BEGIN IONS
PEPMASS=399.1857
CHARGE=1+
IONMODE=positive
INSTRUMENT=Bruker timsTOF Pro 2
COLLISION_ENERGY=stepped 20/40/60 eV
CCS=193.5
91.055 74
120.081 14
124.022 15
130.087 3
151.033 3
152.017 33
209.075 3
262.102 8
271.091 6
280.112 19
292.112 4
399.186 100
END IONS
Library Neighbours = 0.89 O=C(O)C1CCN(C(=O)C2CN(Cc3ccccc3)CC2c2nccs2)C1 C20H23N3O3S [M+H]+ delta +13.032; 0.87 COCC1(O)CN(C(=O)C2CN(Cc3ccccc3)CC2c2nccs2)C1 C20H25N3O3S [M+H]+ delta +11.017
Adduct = [M+H]+
Candidate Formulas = C21H26N4O2S (+2.0 ppm), C18H25ClF2N6 (-3.3 ppm), C13H30N6O4S2 (+3.6 ppm), C11H27F4N6O3P (-8.6 ppm); 102 CHNOPSFCl formulas within 10 ppm
Formula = C21H26N4O2S
Smiles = CC1C(=O)NCCCN1C(=O)C1CN(Cc2ccccc2)CC1c1nccs1
